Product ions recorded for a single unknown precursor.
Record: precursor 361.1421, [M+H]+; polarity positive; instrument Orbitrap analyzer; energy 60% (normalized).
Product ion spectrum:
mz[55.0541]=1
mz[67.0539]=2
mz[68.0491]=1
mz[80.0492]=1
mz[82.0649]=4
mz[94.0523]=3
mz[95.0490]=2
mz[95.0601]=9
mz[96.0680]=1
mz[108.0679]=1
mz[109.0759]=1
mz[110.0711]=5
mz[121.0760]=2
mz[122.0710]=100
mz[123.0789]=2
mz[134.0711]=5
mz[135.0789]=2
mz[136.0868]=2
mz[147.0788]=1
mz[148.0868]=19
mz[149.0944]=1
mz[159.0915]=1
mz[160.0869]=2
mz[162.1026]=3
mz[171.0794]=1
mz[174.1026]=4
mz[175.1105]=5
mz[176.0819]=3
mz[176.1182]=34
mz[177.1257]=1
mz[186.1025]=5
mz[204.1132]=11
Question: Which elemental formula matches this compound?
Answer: C18H21ClN4O2
Question: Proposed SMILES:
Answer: COc1ccc(Cl)cc1NC(=O)C1CCN(c2ccc(C)nn2)CC1
Question: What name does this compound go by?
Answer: N-(5-chloro-2-methoxyphenyl)-1-(6-methylpyridazin-3-yl)piperidine-4-carboxamide
